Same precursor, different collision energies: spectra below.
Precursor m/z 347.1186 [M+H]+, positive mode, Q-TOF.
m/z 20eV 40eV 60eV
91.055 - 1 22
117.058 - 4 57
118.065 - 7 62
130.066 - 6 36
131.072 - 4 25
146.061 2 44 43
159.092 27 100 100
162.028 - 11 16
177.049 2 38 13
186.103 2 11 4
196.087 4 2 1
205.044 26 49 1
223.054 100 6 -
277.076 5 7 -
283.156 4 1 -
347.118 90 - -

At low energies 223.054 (C10H11N2O2S+) dominates the spectrum; 159.092 (C10H11N2+) does so at high energies.
1. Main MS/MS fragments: 223.054 C10H11N2O2S+; 205.044 C10H9N2OS+; 177.049 C9H9N2S+; 159.092 C10H11N2+; 91.055 C7H7+
2. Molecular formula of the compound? C16H18N4O3S
3. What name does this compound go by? 3-({[1-(3-methylphenyl)-1H-imidazol-2-yl]sulfonyl}methyl)-5-(propan-2-yl)-1,2,4-oxadiazole
4. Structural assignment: n1(-c2cccc(C)c2)ccnc1S(=O)(=O)Cc1noc(C(C)C)n1
